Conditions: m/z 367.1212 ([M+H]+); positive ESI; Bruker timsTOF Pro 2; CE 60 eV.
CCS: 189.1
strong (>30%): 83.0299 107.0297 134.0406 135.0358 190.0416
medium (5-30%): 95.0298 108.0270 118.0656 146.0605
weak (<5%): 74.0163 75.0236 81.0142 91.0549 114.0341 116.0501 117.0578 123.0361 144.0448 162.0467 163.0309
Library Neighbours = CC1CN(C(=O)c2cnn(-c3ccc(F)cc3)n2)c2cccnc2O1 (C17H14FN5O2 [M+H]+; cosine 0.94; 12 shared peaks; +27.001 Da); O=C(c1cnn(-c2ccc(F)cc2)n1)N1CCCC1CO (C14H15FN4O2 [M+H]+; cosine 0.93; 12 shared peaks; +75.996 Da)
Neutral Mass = 366.1128
Formula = C19H15FN4O3
Rdbe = 14
Smiles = COC(=O)c1ccc2c(c1)CCN2C(=O)c1cnn(-c2ccc(F)cc2)n1
